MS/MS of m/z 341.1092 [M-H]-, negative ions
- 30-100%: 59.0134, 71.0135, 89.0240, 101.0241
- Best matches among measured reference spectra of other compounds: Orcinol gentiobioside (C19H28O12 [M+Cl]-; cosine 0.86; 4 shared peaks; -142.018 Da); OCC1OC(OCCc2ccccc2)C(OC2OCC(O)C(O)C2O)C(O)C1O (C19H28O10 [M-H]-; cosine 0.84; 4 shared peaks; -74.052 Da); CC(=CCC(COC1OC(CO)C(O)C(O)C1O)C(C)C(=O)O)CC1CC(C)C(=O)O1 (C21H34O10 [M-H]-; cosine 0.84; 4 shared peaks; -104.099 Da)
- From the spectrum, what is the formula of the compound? C12H22O11
- Structure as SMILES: OCC1OC(OC2OC(CO)C(O)C(O)C2O)C(O)C(O)C1O
- Record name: trehalose
- MS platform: Orbitrap ID-X
- Energy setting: NCE 30
